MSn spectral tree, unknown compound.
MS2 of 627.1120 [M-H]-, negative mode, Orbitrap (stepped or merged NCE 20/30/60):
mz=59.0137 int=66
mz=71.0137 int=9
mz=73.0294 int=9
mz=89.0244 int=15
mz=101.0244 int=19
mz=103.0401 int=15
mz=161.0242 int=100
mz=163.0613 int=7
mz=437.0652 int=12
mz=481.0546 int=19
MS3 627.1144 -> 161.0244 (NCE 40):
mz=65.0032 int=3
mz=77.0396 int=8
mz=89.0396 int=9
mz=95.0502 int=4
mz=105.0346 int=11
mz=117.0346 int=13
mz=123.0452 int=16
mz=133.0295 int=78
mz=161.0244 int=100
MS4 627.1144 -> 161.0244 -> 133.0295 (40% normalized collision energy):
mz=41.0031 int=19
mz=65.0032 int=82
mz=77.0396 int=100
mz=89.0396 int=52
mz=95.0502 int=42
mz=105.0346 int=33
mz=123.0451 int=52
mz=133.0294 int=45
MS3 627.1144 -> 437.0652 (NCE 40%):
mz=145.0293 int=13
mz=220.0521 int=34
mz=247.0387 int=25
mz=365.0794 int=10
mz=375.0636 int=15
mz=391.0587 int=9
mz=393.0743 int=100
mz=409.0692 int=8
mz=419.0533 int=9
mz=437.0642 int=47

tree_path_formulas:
C33H23O13- -(C24H18O10)-> C9H5O3- -(CO)-> C8H5O2-
C33H23O13- -(C7H10O6)-> C26H13O7-
{"formula": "C33H24O13", "class": "Coumarin glycosides", "name": "Edgeworoside A", "smiles": "CC1OC(Oc2ccc3ccc(=O)oc3c2-c2c(O)ccc3cc(Oc4ccc5ccc(=O)oc5c4)c(=O)oc23)C(O)C(O)C1O", "reported_from": "Edgeworthia chrysantha"}
